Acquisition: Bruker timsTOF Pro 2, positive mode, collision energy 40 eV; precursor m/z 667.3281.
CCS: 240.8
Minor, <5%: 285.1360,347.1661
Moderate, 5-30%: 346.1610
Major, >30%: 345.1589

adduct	[2M+Na]+
neutral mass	322.1693
formula	C17H23FN2O3
fragments	345.1589 C17H23FN2NaO3+
rdbe	7
